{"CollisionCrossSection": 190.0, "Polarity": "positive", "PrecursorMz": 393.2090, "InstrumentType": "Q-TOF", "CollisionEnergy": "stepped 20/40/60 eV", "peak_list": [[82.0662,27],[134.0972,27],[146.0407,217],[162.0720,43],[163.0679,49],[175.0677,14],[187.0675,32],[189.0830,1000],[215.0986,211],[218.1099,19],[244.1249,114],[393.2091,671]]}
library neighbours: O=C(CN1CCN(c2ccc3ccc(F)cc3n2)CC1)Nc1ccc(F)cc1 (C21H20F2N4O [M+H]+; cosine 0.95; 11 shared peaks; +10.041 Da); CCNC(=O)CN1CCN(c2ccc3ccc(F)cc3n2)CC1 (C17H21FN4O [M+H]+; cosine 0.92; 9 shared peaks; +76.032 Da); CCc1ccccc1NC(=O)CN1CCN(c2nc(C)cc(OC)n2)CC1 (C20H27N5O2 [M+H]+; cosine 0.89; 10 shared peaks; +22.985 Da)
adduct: [M+H]+
formula: C23H25FN4O
fragments: 244.1249 C14H15FN3+; 215.0986 C13H12FN2+; 189.0830 C11H10FN2+; 163.0679 C9H8FN2+; 146.0407 C9H5FN+
smiles: Cc1cccc(C)c1NC(=O)CN1CCN(c2ccc3ccc(F)cc3n2)CC1
